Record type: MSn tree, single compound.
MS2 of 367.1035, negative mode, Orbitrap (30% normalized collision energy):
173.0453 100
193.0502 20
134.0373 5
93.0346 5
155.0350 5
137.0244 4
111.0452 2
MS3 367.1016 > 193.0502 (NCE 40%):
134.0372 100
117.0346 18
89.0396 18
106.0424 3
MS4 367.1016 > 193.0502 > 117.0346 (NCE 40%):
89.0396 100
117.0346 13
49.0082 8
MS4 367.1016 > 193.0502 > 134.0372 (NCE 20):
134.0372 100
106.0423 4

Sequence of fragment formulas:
C17H19O9- -(C7H10O5)-> C10H9O4- -(C2H4O3)-> C8H5O-
C17H19O9- -(C7H10O5)-> C10H9O4- -(C2H3O2)-> C8H6O2-
Precursor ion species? [M-H]-. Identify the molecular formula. C17H20O9. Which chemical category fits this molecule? Organic oxygen compounds > Organooxygen compounds > Alcohols and polyols. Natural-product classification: Shikimates and Phenylpropanoids > Phenylpropanoids (C6-C3). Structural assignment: COc1cc(C=CC(=O)OC2C(O)CC(O)(C(=O)O)CC2O)ccc1O. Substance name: 4-Feruloylquinic acid.
